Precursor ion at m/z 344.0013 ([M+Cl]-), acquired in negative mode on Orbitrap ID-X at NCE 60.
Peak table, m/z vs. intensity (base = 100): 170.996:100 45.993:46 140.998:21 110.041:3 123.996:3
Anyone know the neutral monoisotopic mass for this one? 309.0316. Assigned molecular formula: C13H9ClFN3O3. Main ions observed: 170.996 C6H4ClN2O2-; 110.041 C6H5FN-; 45.993 NO2-. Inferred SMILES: O=C(Nc1ccc(F)cc1)Nc1ccc(Cl)c([N+](=O)[O-])c1. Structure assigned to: DTHIB.
